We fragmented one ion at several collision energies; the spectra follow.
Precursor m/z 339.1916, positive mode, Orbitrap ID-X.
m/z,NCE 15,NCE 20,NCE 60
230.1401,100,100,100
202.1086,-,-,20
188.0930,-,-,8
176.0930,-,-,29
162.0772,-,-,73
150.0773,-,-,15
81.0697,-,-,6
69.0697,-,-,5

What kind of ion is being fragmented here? [M+H]+
Which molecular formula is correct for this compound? C18H22N6O
Proposed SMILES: n1cn(C)c2ncnc(N3CCC(COc4ccncc4C)CC3)c12
